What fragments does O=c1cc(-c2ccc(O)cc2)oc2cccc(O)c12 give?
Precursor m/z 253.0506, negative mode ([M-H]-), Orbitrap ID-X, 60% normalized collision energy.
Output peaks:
41.003   4
91.018   23
117.034   100
133.029   10
135.008   11
